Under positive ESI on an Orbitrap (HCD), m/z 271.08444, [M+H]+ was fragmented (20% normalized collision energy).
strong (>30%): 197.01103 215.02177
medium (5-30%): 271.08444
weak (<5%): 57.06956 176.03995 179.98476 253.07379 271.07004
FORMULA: C12H15ClN2O3
SMILES: CC(C)(C)NC(=O)Nc1ccc(Cl)c(C(=O)O)c1
